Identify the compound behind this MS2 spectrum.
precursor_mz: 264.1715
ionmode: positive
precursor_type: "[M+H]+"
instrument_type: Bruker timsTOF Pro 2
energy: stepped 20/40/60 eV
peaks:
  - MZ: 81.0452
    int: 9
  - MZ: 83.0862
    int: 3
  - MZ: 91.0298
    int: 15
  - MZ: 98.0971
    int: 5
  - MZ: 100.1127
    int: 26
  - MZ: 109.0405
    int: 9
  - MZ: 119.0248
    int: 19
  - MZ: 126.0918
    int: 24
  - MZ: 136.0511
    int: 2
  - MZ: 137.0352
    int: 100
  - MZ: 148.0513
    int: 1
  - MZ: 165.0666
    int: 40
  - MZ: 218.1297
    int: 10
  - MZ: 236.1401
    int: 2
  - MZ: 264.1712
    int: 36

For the [M+H]+ case the neutral comes to 264.1715 - 1.0073 = 263.1642 Da.
Mass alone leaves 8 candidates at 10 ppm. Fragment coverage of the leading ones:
C7H21N9S +0.6 ppm, 32%
C14H21N3O2 +3.2 ppm, 100%
C9H22ClN7 +6.5 ppm, 82%
C7H18FN9O +9.1 ppm, 30%
Top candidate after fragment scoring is C14H21N3O2 at +3.2 ppm with RDBE 6.
Here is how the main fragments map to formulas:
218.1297 C12H16N3O+, loss of ethanol (C2H6O)
165.0666 C8H9N2O2+, loss of C6H13N
137.0352 C6H5N2O2+, loss of C8H17N
126.0918 C7H12NO+, loss of C7H10N2O
119.0248 C6H3N2O+, loss of C8H19NO
100.1127 C6H14N+, loss of C8H8N2O2
91.0298 C5H3N2+, loss of C9H19NO2
Structure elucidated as CCOc1ncccc1NC(=O)N1CCCCCC1; its formula is C14H21N3O2.
